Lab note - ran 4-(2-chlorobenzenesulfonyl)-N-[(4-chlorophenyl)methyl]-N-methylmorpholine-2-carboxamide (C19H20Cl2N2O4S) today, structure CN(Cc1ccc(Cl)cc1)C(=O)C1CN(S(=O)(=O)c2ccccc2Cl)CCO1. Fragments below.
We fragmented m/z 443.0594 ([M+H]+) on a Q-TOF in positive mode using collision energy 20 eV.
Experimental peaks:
> 125.0156 / 100
> 260.0154 / 21
> 317.0371 / 5
> 443.0611 / 36
Ion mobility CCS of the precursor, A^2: 196.9
